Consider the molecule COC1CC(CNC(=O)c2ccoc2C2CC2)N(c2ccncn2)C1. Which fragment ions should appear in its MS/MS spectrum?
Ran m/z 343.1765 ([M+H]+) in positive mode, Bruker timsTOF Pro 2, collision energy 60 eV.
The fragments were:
strong (>30%): 77.039 79.055 107.050 120.057
medium (5-30%): 80.037 82.065 96.056 109.046 110.048 124.057 133.076 135.045 136.051 137.059 160.088
weak (<5%): 152.082
Collision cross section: 187.2
